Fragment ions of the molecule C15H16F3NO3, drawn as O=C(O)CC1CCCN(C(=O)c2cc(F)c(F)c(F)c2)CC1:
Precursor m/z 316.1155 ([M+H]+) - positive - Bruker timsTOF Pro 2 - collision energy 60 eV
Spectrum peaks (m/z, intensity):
# > 30 %
131.0111, 159.0060
# 5–30 %
81.0140
# ≤ 5 %
129.0149, 160.0215
CCS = 166.0
